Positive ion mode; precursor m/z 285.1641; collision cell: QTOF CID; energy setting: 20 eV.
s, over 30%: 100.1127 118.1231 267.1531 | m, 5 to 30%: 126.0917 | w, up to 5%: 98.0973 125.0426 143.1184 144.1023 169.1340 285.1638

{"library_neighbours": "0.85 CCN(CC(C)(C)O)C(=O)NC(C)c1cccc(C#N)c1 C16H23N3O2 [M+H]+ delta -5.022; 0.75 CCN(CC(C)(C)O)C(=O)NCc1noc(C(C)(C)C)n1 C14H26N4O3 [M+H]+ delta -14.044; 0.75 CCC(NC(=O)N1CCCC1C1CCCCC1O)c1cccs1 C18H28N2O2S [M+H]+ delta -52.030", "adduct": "[M+H]+", "candidate_formulas": "C12H18F2N6 (+2.5 ppm), C14H24N2O2S (+3.4 ppm), C9H25ClN6S (+6.4 ppm), C16H25ClO2 (+8.9 ppm); 19 CHNOPSFCl formulas within 10 ppm", "formula": "C14H24N2O2S", "fragments": "267.1531 C14H23N2OS+, 169.1340 C9H17N2O+, 126.0917 C7H12NO+, 125.0426 C7H9S+, 118.1231 C6H16NO+, 100.1127 C6H14N+, 98.0973 C6H12N+", "rdbe": "4", "smiles": "CCN(CC(C)(C)O)C(=O)NC(C)Cc1ccsc1"}
